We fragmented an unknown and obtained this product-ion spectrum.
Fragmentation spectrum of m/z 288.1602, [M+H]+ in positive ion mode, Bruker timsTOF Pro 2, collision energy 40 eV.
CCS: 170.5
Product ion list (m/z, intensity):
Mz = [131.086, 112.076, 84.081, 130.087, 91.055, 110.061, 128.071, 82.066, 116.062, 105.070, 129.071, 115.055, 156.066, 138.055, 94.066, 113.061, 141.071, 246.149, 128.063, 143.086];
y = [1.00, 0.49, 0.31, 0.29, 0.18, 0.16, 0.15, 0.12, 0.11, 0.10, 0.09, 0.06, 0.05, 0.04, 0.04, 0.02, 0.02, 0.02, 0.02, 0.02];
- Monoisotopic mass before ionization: 287.1521
- Ion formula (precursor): C17H22NO3+
- Which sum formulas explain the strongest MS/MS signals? 131.086 C10H11+, 130.087 C6H12NO2+, 128.071 C6H10NO2+, 112.076 C6H10NO+, 110.061 C6H8NO+, 91.055 C7H7+, 84.081 C5H10N+, 82.066 C5H8N+
- What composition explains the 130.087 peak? C6H12NO2+
- How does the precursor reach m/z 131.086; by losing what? C7H11NO3
- Diagnostic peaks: 91.055 = benzyl/tropylium; 84.081 = tetrahydropyridinium (piperidine type)
- What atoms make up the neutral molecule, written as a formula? C17H21NO3
- Double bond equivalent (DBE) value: 8
- Detected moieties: carboxylic acid; amide; benzene ring; piperidine
- SMILES: Cc1ccc(C=CCC(=O)N2CCC(C(=O)O)CC2)cc1
